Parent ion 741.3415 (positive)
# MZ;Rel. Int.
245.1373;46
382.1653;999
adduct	[2M+Na]+
neutral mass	359.1758
formula	C18H22FN5O2
smiles	COC1CC(CNC(=O)Cc2ncccc2F)N(c2cc(C)ncn2)C1
instrument	Bruker timsTOF Pro 2
collision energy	40 eV
ccs	252.8
